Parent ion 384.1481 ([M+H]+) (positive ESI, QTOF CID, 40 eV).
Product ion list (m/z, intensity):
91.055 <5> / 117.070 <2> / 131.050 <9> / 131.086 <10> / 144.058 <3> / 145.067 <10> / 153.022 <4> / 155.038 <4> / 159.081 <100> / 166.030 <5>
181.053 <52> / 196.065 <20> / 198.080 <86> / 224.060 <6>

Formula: C21H22ClN3O2. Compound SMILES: CCc1oc2ccccc2c1CC(=O)N1CCC(c2ncc(Cl)cn2)CC1. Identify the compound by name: 1-[4-(5-chloropyrimidin-2-yl)piperidin-1-yl]-2-(2-ethyl-1-benzofuran-3-yl)ethan-1-one.
